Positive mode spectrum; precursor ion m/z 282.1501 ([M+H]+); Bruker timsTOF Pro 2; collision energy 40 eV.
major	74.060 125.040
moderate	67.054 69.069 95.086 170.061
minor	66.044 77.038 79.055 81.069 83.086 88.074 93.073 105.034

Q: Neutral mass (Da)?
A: 281.1427
Q: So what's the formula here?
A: C15H20FNO3
Q: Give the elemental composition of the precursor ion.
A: C15H21FNO3+
Q: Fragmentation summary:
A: 170.061 C8H9FNO2+, 125.040 C7H6FO+, 95.086 C7H11+, 83.086 C6H11+, 81.069 C6H9+, 74.060 C3H8NO+, 69.069 C5H9+, 67.054 C5H7+
Q: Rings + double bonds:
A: 6
Q: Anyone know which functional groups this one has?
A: amide, phenol, benzene ring, aryl fluoride
Q: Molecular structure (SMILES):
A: Oc1ccc(CC(=O)NC2CCOC(C)(C)C2)cc1F
Q: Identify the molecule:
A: N-(2,2-dimethyloxan-4-yl)-2-(3-fluoro-4-hydroxyphenyl)acetamide
